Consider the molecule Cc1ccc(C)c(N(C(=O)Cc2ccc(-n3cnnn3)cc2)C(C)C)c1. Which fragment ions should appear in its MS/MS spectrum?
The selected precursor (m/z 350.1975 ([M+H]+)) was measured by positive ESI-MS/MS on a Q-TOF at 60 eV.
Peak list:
high, 30-100%: 131.061 107.073. mid, 5-30%: 77.038 [C6H5+] 104.050 105.070 [C8H9+] 106.065 90.046 [C7H6+] 120.081 [C8H10N+] 160.074 79.055 [C6H7+] 89.039 [C7H5+] 78.046 [C6H6+].
CCS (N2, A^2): 201.4
